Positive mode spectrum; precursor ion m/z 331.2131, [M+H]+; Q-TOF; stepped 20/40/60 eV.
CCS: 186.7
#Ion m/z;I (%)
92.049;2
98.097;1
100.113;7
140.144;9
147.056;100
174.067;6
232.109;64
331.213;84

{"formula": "C18H26N4O2", "smiles": "CC1CCN(CC(C)NC(=O)Cc2ccc3[nH]c(=O)[nH]c3c2)CC1"}
